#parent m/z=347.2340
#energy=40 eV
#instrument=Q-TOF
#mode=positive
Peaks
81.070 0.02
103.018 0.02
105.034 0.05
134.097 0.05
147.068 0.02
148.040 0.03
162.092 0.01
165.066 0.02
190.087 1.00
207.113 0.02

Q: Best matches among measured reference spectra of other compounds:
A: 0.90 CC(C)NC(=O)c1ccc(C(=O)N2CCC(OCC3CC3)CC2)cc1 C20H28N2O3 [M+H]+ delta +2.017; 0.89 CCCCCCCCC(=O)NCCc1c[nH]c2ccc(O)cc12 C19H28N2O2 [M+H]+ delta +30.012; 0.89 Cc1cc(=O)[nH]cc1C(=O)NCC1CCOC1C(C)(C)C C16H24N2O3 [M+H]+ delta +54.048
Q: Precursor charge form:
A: [M+H]+
Q: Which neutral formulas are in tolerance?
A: C18H35O4P (-1.7 ppm), C20H30N2O3 (+3.1 ppm), C10H28F2N8O3 (+4.3 ppm), C15H30F4N2O2 (+6.9 ppm), C13H27FN8O2 (+7.6 ppm); 19 CHNOPSFCl formulas within 10 ppm
Q: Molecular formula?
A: C20H30N2O3
Q: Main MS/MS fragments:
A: 190.087 C11H12NO2+, 148.040 C8H6NO2+, 134.097 C9H12N+, 105.034 C7H5O+
Q: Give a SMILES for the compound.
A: CC(C)NC(=O)c1ccc(C(=O)NCC2CCOC2C(C)(C)C)cc1
Q: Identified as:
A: N1-{[(2S,3R)-2-tert-butyloxolan-3-yl]methyl}-N4-(propan-2-yl)benzene-1,4-dicarboxamide
